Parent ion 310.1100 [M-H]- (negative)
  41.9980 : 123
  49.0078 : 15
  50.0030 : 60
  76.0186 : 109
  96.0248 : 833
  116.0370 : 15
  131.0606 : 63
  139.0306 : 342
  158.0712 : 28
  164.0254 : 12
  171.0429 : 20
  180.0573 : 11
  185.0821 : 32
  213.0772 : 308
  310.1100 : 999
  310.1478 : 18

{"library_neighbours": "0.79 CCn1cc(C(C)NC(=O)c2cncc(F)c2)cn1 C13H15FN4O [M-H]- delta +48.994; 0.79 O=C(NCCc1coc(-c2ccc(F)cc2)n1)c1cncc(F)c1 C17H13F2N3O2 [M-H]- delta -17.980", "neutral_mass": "311.1182", "formula": "C16H14FN5O", "fragments": "213.0772 C11H9N4O-, 185.0821 C10H9N4-, 96.0248 C5H3FN-, 76.0186 C5H2N-, 50.0030 C3N-, 41.9980 CNO-", "diagnostic_ions": "41.9980 = cyanate", "smiles": "c1ccc(CNC(=O)c2cncc(F)c2)c(-c2cnn(C)c2)n1", "instrument": "Orbitrap ID-X", "collision_energy": "NCE 20/30/60 merged"}
